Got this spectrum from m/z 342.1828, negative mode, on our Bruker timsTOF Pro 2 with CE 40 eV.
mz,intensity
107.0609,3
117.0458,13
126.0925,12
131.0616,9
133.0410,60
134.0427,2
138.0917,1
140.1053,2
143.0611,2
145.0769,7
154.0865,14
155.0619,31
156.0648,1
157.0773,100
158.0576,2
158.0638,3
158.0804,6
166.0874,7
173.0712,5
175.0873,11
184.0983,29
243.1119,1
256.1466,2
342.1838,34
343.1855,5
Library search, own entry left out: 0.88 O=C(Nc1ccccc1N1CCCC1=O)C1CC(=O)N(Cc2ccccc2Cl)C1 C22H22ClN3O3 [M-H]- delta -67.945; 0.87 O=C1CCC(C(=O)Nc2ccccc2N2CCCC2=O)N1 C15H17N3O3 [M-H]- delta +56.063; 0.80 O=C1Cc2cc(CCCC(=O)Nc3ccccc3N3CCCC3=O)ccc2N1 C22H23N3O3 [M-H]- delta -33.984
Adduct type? [M-H]-
Molecular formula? C19H25N3O3
Parent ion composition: C19H24N3O3-
In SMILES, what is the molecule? C1(C(=O)Nc2ccccc2N2CCCC2=O)CC(=O)N(CC(C)C)C1
Assigned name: 1-(2-methylpropyl)-5-oxo-N-[2-(2-oxopyrrolidin-1-yl)phenyl]pyrrolidine-3-carboxamide
